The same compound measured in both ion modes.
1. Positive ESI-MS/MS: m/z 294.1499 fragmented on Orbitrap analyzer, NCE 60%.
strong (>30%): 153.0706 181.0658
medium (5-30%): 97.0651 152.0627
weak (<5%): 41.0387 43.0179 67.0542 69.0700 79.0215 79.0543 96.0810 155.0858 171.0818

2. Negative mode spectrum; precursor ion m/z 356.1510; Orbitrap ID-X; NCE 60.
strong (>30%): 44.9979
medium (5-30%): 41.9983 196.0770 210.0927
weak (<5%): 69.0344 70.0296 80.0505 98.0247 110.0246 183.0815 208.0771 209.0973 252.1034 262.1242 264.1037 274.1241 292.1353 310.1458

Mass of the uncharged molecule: 311.1532 from 294.1499 as [M+H-H2O]+, 311.1528 from 356.1510 as [M+HCOO]-.
1. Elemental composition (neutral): C19H21NO3
2. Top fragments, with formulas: from the [M+HCOO]- precursor, 262.1242 C18H16NO-; 210.0927 C14H12NO-; 208.0771 C14H10NO-; 196.0770 C13H10NO-; 41.9983 CNO-
3. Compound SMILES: O=C(NCC1(O)CCOCC1)c1ccc(-c2ccccc2)cc1
